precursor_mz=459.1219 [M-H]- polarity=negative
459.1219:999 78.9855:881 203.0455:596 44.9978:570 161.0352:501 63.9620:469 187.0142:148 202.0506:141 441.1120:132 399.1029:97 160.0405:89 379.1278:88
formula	C22H24N2O7S
class	Isoindolines
smiles	c12c(NC(C)=O)cccc1C(=O)N(C(CS(C)(=O)=O)c1ccc(OC)c(OCC)c1)C2=O
name	Apremilast
instrument	Orbitrap ID-X
collision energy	merged NCE 20/30/60
